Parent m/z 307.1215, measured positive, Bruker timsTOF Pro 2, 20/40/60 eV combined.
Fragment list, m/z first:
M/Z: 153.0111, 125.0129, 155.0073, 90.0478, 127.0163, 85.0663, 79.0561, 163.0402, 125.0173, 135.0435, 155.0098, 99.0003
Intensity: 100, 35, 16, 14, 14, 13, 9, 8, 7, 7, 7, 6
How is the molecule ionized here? [M+H]+. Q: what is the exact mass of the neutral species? 306.1135. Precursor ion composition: C16H20ClN2O2+. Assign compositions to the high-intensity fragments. 153.0111 C8H6ClO+, 125.0173 C7H6Cl+, 90.0478 C7H6+, 85.0663 C5H9O+. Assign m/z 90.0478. C7H6+. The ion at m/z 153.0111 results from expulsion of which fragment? C8H14N2O. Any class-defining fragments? 125.0173 = chlorobenzyl. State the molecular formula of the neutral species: C16H19ClN2O2. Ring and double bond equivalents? 8. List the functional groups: amide, nitrile, benzene ring, aryl chloride. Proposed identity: 3-chloro-N-(2-cyanoethyl)-4-methyl-N-(oxan-4-yl)benzamide. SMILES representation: Cc1ccc(C(=O)N(CCC#N)C2CCOCC2)cc1Cl.
